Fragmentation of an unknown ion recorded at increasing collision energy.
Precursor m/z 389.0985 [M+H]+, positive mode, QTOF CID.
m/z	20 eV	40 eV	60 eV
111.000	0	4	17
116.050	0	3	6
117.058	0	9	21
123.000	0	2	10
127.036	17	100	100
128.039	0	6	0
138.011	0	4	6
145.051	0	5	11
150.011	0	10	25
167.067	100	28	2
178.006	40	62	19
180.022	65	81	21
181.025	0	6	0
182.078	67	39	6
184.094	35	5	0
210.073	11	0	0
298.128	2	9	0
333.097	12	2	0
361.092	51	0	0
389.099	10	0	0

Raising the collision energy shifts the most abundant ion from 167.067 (C10H9F2+) to 127.036 (C7H5F2+).
Fragments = 210.073 C11H10F2NO+, 184.094 C10H12F2N+, 182.078 C10H10F2N+, 167.067 C10H9F2+, 145.051 C7H5N4+, 127.036 C7H5F2+, 111.000 C6H4Cl+
Formula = C19H15ClF2N4O
Smiles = O=C(c1cn(-c2cccc(Cl)c2)nn1)N1CCC(c2c(F)cccc2F)C1
